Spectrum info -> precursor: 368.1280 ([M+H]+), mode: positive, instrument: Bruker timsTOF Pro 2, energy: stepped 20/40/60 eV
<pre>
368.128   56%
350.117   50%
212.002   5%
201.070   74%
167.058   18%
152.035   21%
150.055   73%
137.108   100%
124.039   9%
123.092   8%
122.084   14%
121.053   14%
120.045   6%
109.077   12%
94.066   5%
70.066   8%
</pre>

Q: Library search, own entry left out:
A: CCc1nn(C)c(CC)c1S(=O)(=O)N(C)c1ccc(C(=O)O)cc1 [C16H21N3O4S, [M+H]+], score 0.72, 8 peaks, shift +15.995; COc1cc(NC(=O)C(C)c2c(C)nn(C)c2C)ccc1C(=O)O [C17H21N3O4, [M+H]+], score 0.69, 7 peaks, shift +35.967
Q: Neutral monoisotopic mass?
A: 367.1202
Q: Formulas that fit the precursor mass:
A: C24H17NO3 (-0.3 ppm), C16H21N3O5S (+1.4 ppm), C12H25F3NO4PS (+3.6 ppm), C11H25ClF2N3O4P (-8.7 ppm); 101 CHNOPSFCl formulas within 10 ppm
Q: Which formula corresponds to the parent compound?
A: C16H21N3O5S
Q: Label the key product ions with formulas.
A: 350.117 C16H20N3O4S+, 152.035 C7H6NO3+, 150.055 C8H8NO2+, 137.108 C8H13N2+, 122.084 C7H10N2+
Q: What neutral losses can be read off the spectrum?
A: H2O (water) to 350.117
Q: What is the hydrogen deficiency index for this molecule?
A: 8
Q: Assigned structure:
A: CCc1nn(C)c(CC)c1S(=O)(=O)Nc1cc(C(=O)O)ccc1OC
